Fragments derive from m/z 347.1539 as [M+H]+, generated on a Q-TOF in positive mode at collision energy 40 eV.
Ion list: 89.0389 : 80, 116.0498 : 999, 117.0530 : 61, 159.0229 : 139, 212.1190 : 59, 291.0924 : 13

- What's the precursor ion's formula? C17H23N4O2S+
- Propose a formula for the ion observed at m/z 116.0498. C8H6N+
- Which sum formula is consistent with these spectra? C17H22N4O2S
- Groups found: nitrile; sulfonamide; benzene ring; pyrazole
- SMILES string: Cc1nn(Cc2cccc(C#N)c2)c(C)c1S(=O)(=O)NC(C)(C)C
